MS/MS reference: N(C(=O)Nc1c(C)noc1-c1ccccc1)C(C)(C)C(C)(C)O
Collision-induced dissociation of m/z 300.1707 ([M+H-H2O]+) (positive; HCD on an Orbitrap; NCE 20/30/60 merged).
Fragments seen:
41.0384 -- 2
55.0540 -- 45
70.0648 -- 4
79.0538 -- 11
83.0852 -- 34
85.0882 -- 5
95.0487 -- 4
100.1118 -- 85
105.0332 -- 20
106.0647 -- 32
130.0646 -- 5
134.0597 -- 100
158.0595 -- 4
175.0866 -- 3
177.0657 -- 5
218.0925 -- 23
300.1711 -- 72
